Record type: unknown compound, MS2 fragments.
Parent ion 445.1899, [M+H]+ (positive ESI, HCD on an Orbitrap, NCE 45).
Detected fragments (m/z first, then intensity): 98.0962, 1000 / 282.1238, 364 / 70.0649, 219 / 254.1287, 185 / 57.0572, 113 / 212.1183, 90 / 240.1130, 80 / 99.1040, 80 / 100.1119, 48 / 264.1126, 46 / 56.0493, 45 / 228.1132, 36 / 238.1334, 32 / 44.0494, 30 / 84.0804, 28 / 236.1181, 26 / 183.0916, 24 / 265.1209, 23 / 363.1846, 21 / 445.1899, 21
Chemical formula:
C22H28N4O4S
Identity:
3-[3-(AZEPANE-1-SULFONYL)-4-METHYLPHENYL]-2-ETHYL-4H,5H,6H,7H,8H-PYRAZOLO[1,5-A][1,3]DIAZEPINE-5,8-DIONE
Connectivity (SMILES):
CCc1nn2c(c1-c1ccc(C)c(S(=O)(=O)N3CCCCCC3)c1)NC(=O)CCC2=O
